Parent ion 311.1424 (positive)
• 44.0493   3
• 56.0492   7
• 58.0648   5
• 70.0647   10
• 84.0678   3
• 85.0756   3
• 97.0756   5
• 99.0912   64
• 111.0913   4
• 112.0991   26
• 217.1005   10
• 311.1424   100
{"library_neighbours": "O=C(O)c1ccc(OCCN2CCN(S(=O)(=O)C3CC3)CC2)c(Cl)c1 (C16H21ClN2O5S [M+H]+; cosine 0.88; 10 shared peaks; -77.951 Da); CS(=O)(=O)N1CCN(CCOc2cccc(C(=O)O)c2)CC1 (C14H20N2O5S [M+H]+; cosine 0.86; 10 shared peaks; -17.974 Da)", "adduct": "[M+H]+", "formula": "C15H22N2O3S", "fragments": "217.1005 C9H17N2O2S+, 112.0991 C6H12N2+, 111.0913 C6H11N2+, 99.0912 C5H11N2+, 97.0756 C5H9N2+, 70.0647 C4H8N+, 58.0648 C3H8N+, 56.0492 C3H6N+", "groups": "tertiary amine; sulfonamide; benzene ring; piperazine", "smiles": "C1CC1S(=O)(=O)N1CCN(CCOc2ccccc2)CC1", "instrument": "Orbitrap ID-X", "collision_energy": "merged NCE 20/45/60"}
